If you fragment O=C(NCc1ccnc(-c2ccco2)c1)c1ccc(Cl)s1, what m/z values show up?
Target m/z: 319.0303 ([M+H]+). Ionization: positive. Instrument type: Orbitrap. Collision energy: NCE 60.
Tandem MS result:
strong (above 30% of base peak): 130.0647 [C9H8N+],144.9505 [C5H2ClOS+],146.0596 [C9H8NO+],173.0707 [C10H9N2O+]. medium (5-30%): 117.0569 [C8H7N+],118.0647 [C8H8N+],131.0726 [C9H9N+],145.0756 [C9H9N2+],159.0675,174.0785 [C10H10N2O+],201.0656 [C11H9N2O2+]. weak (below 5%): 103.0538,144.0678 [C9H8N2+],158.0596 [C10H8NO+],319.0302 [C15H12ClN2O2S+].
